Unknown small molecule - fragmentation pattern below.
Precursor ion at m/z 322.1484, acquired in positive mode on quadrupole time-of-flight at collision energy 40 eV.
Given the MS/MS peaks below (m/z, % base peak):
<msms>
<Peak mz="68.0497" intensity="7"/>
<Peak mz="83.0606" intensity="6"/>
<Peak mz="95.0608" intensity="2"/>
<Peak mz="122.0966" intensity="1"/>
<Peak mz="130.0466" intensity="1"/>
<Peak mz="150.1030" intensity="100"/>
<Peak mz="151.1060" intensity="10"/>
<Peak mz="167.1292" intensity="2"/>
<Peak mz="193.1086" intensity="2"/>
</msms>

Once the [M+H]+ adduct is accounted for, M = 322.1484 - 1.0073 = 321.1411 Da.
formula_candidates=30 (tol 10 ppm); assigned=C15H17F2N5O; error=+3.1 ppm; rdbe=9
Reading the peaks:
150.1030 C8H12N3+, loss of C7H6F2N2O
83.0606 C4H7N2+, loss of C11H11F2N3O
68.0497 C4H6N+, loss of C11H12F2N4O
Name: 1-(2,3-difluorophenyl)-3-{2-ethyl-5H,6H,7H,8H-[1,2,4]triazolo[1,5-a]pyridin-8-yl}urea; Formula: C15H17F2N5O; SMILES: CCc1nc2n(n1)CCCC2NC(=O)Nc1cccc(F)c1F
